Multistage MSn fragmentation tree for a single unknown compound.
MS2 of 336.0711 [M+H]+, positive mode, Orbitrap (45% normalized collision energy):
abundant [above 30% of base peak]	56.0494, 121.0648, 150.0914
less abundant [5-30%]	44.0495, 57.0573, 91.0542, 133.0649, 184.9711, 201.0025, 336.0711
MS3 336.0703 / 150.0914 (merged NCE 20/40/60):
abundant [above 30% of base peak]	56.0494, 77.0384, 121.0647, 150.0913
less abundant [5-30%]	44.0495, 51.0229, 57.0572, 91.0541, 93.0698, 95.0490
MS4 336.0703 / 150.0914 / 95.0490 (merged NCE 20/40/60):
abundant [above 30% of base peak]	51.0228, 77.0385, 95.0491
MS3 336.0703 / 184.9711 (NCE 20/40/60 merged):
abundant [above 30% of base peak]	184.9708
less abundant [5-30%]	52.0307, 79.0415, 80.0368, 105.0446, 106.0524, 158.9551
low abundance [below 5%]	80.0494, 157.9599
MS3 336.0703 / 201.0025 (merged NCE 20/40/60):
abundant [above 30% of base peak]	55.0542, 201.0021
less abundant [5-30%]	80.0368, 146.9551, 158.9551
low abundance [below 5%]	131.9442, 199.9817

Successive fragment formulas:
C15H19BrN3O+, minus C6H7BrN2 gives C9H12NO+, minus C3H5N gives C6H7O+
C15H19BrN3O+, minus C9H13NO gives C6H6BrN2+
C15H19BrN3O+, minus C8H9NO gives C7H10BrN2+
- Candidate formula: C15H18BrN3O
- Structure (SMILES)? C(CN1CC(Cn2cc(Br)cn2)C1)Oc1ccccc1
- Known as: 4-bromo-1-{[1-(2-phenoxyethyl)azetidin-3-yl]methyl}-1H-pyrazole
